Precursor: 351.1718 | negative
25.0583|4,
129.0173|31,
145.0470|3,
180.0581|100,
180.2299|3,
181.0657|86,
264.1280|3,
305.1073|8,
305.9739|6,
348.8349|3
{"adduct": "[M-H]-", "formula": "C21H24N2O3", "fragments": "305.1073 C19H15NO3-; 181.0657 C13H9O-; 180.0581 C13H8O-", "smiles": "CC(NC(=O)C1c2ccccc2Oc2ccccc21)C(=O)NC(C)(C)C", "instrument": "Bruker timsTOF Pro 2", "collision_energy": "40 eV", "ccs": "195.3"}
